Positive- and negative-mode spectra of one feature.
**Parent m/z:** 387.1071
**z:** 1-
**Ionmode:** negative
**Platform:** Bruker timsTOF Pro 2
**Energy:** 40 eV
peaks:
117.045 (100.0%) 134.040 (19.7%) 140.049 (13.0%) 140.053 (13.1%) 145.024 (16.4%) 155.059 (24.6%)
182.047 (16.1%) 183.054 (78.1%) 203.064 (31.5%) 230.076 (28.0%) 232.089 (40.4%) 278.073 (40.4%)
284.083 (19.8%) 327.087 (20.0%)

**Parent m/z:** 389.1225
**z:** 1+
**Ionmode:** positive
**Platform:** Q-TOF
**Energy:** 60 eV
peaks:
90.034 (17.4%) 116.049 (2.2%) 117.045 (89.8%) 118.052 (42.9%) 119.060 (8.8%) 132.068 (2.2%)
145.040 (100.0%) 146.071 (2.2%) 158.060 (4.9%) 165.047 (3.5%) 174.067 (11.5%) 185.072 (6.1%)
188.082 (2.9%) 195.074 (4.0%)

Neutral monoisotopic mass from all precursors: 388.1144 from 387.1071 as [M-H]-, 388.1152 from 389.1225 as [M+H]+.
What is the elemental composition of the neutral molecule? C19H15F3N4O2. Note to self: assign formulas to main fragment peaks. from the [M-H]- precursor, 327.087 C17H10F3N4-; 284.083 C18H10N3O-; 278.073 C16H9FN3O-; 140.049 C10H6N-; 117.045 C7H5N2-. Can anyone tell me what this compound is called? 4-{imidazo[1,2-a]pyridine-7-carbonyl}-3-[2-(trifluoromethyl)phenyl]piperazin-2-one. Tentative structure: O=C1NCCN(C(=O)c2ccn3ccnc3c2)C1c1ccccc1C(F)(F)F.
